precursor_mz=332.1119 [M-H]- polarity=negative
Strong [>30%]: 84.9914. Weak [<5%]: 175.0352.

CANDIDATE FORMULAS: C15H18F3NO4 (+1.2 ppm), C13H23N3O3S2 (+3.3 ppm), C9H19F3N5O3P (+4.2 ppm), C11H25Cl2N3O4 (-9.1 ppm); 62 CHNOPSFCl formulas within 10 ppm
FORMULA: C15H18F3NO4
SMILES: O=C(Cc1ccc(OC(F)(F)F)cc1)NCC1(O)CCOCC1
INSTRUMENT: Bruker timsTOF Pro 2
COLLISION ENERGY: 40 eV
CCS: 175.5
